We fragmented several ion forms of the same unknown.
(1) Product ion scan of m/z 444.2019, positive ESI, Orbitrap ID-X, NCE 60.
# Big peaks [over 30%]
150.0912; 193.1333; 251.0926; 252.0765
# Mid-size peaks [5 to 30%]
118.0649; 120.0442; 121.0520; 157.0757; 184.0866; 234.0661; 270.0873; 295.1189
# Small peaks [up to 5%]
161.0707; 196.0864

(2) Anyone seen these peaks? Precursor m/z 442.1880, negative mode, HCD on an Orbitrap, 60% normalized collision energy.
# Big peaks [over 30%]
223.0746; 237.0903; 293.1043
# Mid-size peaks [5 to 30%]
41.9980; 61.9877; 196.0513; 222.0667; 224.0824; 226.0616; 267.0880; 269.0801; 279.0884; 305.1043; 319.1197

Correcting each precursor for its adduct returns 443.1946 from 444.2019 as [M+H]+; 443.1953 from 442.1880 as [M-H]-.
Question: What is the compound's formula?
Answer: C25H25N5O3
Question: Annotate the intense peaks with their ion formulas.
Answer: from the [M-H]- precursor, 319.1197 C18H15N4O2-; 305.1043 C17H13N4O2-; 293.1043 C16H13N4O2-; 223.0746 C13H9N3O-; 222.0667 C13H8N3O-
Question: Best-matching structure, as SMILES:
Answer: COc1ccccc1N1CCN(C(=O)c2c[nH]c3c(c(C)nn3-c3ccccc3)c2=O)CC1
